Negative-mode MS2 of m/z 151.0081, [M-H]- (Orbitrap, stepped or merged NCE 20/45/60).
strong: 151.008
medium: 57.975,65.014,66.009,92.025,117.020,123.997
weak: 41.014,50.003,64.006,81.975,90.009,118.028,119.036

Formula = C5H4N4S
Neutral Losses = H2S (hydrogen sulfide) to 117.020
Class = Imidazopyrimidines / Purines and purine derivatives
Smiles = [nH]1cnc2ncnc(S)c12
Name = mercaptopurine
